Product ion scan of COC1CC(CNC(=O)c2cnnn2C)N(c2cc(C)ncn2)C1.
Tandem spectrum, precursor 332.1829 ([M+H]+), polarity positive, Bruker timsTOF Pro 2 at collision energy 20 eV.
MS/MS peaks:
<mz_array>174.1034 192.1140 206.1299 217.1091 223.1564 235.1562 249.1357 332.1836</mz_array>
<intensity_array>39 31 307 44 117 34 502 999</intensity_array>
Ion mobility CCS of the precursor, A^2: 180.9
